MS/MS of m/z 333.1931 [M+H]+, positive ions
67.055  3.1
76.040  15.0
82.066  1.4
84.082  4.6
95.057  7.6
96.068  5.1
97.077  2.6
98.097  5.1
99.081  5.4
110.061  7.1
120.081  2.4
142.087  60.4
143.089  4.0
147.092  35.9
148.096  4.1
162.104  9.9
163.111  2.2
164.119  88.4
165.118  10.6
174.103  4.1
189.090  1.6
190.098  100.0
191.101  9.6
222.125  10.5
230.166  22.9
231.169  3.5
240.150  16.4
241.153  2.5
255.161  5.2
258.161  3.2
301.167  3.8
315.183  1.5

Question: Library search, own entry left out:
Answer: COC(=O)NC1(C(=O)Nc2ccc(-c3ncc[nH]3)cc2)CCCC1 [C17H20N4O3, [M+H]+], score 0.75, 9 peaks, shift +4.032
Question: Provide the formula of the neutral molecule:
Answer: C17H24N4O3
Question: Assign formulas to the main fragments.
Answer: 240.150 C15H18N3+; 230.166 C14H20N3+; 222.125 C11H16N3O2+; 190.098 C10H12N3O+; 164.119 C9H14N3+; 147.092 C9H11N2+; 142.087 C7H12NO2+; 76.040 C2H6NO2+
Question: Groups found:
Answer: amide, methoxy, carbamate, pyridine, pyrrolidine
Question: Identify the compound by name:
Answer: methyl N-(1-{[5-(pyrrolidin-1-yl)pyridin-2-yl]carbamoyl}cyclopentyl)carbamate
Question: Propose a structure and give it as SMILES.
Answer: COC(=O)NC1(C(=O)Nc2ccc(N3CCCC3)cn2)CCCC1
Question: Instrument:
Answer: Bruker timsTOF Pro 2
Question: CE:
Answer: 40 eV
Question: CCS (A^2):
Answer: 184.0
